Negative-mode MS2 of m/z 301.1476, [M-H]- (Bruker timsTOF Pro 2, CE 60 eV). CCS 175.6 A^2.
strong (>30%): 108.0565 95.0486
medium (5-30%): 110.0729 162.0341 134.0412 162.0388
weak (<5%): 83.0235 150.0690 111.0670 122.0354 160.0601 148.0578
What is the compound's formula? C16H19FN4O. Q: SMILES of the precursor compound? Cc1cc(NC(=O)CN2CCCc3cc(F)ccc32)n(C)n1.
